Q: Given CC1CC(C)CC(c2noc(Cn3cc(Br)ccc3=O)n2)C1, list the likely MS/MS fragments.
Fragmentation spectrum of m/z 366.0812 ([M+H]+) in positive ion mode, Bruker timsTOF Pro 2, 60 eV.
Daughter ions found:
78.0347 23 C5H4N+
79.0423 32 C5H5N+
91.0549 2
119.0863 4
136.1127 2
155.9446 38 C5H3BrN+
157.9602 100 C5H5BrN+
173.9551 2 C5H5BrNO+
185.9553 27 C6H5BrNO+
CCS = 183.1
